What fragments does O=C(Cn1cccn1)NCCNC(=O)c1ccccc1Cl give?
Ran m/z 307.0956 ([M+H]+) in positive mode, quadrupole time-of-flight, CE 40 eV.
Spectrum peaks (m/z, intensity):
{[75.023, 2] C6H3+,[81.045, 6] C4H5N2+,[111.000, 21] C6H4Cl+,[138.995, 100] C7H4ClO+,[152.083, 3],[182.038, 10] C9H9ClNO+}
CCS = 163.4
